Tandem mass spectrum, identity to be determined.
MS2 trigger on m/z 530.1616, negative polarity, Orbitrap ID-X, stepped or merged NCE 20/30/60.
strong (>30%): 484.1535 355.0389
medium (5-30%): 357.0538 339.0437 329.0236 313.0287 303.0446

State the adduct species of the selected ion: [M+HCOO]-. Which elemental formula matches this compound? C24H25ClFN5O3. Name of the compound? Canertinib. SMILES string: C=CC(=O)Nc1cc2c(Nc3ccc(F)c(Cl)c3)ncnc2cc1OCCCN1CCOCC1.
